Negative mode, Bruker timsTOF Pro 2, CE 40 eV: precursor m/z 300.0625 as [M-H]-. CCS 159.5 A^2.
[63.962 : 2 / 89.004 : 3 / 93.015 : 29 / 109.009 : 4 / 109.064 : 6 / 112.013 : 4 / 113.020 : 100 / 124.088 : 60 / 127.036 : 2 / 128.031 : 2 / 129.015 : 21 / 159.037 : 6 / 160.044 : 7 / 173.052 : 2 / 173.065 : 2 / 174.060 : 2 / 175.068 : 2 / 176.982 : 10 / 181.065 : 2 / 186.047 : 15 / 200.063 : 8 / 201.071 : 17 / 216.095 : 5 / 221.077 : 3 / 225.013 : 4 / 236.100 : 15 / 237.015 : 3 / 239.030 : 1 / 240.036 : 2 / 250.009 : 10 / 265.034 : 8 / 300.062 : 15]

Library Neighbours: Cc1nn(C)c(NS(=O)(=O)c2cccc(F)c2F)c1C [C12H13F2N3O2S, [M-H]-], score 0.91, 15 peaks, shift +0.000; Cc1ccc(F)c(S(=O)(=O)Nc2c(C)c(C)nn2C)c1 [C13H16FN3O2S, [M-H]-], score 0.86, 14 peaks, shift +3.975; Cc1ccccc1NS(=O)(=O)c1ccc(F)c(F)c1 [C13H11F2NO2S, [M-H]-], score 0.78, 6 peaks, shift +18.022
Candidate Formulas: C12H13F2N3O2S (+0.4 ppm), C7H8F5N7O (-4.2 ppm), C7H16FN5O3S2 (+6.4 ppm), C12H10F3N3O3 (+7.8 ppm); 48 CHNOPSFCl formulas within 10 ppm
Formula: C12H13F2N3O2S
Fragments: 250.009 C10H5FN3O2S-; 176.982 C6H3F2O2S-; 124.088 C6H10N3-; 113.020 C6H3F2-; 93.015 C6H2F-
Smiles: Cc1nn(C)c(NS(=O)(=O)c2cc(F)ccc2F)c1C
